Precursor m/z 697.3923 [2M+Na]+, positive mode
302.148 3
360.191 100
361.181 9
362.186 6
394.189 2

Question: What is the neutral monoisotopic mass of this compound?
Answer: 337.2002
Question: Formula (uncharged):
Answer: C17H27N3O4
Question: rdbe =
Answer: 6
Question: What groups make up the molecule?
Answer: amide; alcohol
Question: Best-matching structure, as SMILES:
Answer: C1CCC(C(N)=O)CC1C(=O)NCC1(O)CN(C(=O)C2CCC2)C1
Question: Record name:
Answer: N1-[(1-cyclobutanecarbonyl-3-hydroxyazetidin-3-yl)methyl]cyclohexane-1,3-dicarboxamide
Question: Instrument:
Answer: Bruker timsTOF Pro 2
Question: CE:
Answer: 20/40/60 eV combined
Question: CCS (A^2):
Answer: 256.6
